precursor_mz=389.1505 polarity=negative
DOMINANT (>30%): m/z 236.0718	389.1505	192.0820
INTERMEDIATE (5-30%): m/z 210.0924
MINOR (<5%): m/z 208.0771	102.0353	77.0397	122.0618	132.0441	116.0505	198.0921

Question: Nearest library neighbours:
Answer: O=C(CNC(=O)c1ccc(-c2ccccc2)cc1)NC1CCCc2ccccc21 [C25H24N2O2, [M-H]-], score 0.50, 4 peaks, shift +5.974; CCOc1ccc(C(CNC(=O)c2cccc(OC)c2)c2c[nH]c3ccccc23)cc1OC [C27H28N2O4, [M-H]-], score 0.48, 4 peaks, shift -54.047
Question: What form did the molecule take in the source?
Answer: [M-H]-
Question: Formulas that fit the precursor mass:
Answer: C23H22N2O4 (-0.5 ppm), C20H23FN2O5 (-3.4 ppm), C11H25F3N8S2 (-4.6 ppm), C20H32Cl2OS (+6.9 ppm); 119 CHNOPSFCl formulas within 10 ppm
Question: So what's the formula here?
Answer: C23H22N2O4
Question: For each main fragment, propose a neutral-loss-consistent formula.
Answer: 236.0718 C15H10NO2-; 210.0924 C14H12NO-; 208.0771 C14H10NO-; 192.0820 C14H10N-
Question: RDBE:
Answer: 14
Question: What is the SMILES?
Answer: O=C(NC(C(=O)N1CCOC(c2ccco2)C1)c1ccccc1)c1ccccc1
Question: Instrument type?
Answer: Bruker timsTOF Pro 2
Question: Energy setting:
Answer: 20/40/60 eV combined
Question: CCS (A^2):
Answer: 195.0
